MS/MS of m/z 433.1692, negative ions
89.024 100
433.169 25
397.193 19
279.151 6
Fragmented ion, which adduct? [M+Cl]-
Exact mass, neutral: 398.2006
Based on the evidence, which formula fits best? C23H27FN2O3
Identify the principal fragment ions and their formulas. 397.193 C23H26FN2O3-
What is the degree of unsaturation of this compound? 11
Key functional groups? amide; alcohol; benzene ring; piperidine; aryl fluoride
Canonical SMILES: CC(O)(CNC(=O)C1CCCN(C(=O)Cc2ccccc2)C1)c1ccc(F)cc1
Instrument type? Orbitrap ID-X
Collision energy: 20% (normalized)
